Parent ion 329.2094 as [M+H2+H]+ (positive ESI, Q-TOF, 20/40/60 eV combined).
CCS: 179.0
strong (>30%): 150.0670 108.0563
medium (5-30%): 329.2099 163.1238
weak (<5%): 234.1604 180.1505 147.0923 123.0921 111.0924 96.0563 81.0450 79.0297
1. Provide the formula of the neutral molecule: C17H22N6O
2. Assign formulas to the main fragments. 150.0670 C7H8N3O+; 108.0563 C5H6N3+; 79.0297 C4H3N2+
3. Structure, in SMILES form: Cc1cc(N2CCC(c3cc(O)nc(N)n3)C2)nc(C2CCC2)n1
